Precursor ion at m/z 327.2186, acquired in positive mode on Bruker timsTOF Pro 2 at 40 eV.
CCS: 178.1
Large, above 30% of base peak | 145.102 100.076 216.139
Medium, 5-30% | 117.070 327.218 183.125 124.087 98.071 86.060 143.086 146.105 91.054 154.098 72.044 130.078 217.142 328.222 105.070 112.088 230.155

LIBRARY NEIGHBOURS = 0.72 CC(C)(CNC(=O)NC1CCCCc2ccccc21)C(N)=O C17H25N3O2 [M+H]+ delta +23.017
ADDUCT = [M+H]+
NEUTRAL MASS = 326.2107
FORMULA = C19H26N4O
SMILES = CCn1cnnc1C1CN(CC2CCc3ccccc3C2)CCO1
